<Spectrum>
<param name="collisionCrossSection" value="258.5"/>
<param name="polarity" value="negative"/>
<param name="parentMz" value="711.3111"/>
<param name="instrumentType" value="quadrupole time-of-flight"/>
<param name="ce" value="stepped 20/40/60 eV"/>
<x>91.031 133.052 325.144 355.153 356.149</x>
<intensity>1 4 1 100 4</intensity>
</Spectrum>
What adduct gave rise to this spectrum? [2M-H]-
Identify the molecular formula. C17H20N6O3
Give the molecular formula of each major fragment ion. 355.153 C17H19N6O3-, 133.052 C6H5N4-
Translate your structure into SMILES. N(C(=O)C1CCOC1c1cnn(CCOC)c1)c1ccc2nncn2c1
